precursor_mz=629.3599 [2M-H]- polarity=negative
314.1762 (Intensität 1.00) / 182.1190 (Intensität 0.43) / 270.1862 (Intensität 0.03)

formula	C19H25NO3
fragments	314.1762 C19H24NO3-, 182.1190 C10H16NO2-
smiles	Cc1cccc(CC(=O)N2CCC(C(=O)O)C3CCCCC32)c1
instrument	Bruker timsTOF Pro 2
collision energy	20/40/60 eV combined
ccs	255.9
